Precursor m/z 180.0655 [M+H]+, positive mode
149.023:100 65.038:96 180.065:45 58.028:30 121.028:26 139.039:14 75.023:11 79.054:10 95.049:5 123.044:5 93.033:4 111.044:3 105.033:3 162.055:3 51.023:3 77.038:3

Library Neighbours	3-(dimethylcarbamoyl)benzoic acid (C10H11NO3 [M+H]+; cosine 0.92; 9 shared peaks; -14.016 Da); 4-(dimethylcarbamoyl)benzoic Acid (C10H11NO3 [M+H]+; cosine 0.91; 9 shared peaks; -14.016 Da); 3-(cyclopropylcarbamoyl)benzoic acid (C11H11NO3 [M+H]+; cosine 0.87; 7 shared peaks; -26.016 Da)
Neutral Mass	179.0582
Formula	C9H9NO3
Fragments	149.023 C8H5O3+, 121.028 C7H5O2+, 58.028 C2H4NO+
Smiles	CNC(=O)c1cccc(C(=O)O)c1
Name	3-(methylcarbamoyl)benzoic Acid
Instrument	Orbitrap ID-X, MSn scans merged into one pseudo-MS2
Collision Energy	NCE 20/30/40/60 merged
